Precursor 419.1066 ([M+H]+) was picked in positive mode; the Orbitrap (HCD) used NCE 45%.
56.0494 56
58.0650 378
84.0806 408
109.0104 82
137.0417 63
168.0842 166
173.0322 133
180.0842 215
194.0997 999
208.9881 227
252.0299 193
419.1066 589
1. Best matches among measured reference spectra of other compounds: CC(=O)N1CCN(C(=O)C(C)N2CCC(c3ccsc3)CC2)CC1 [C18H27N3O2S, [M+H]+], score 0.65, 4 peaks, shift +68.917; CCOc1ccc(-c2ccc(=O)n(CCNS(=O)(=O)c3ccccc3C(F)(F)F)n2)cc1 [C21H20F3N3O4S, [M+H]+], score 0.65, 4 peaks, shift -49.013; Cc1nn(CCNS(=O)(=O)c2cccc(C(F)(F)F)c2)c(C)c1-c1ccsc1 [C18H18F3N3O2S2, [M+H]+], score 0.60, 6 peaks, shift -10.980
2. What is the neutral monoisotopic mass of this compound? 418.0997
3. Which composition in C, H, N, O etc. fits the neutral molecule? C18H21F3N2O2S2
4. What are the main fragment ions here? 208.9881 C7H4F3O2S+; 194.0997 C11H16NS+; 180.0842 C10H14NS+; 84.0806 C5H10N+; 58.0650 C3H8N+
5. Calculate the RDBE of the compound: 8
6. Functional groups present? tertiary amine, sulfonamide, benzene ring, piperidine, thiophene, trifluoromethyl
7. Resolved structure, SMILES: O=S(=O)(NCCN1CCC(c2cccs2)CC1)c1ccc(C(F)(F)F)cc1
